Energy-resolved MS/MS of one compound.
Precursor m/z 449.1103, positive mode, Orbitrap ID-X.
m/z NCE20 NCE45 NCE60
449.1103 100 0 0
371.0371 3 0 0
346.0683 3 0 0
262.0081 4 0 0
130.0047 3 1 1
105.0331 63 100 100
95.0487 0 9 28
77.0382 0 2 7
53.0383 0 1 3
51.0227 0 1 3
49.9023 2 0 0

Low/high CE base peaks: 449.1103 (C23H21N4O2S2+) / 105.0331 (C7H5O+).
Adduct: [M+H]+
Formula: C23H20N4O2S2
Smiles: COc1ccc(-c2c(C)sc(=NC(=O)c3ccccc3)n2-c2cnc(SC)nc2)cc1
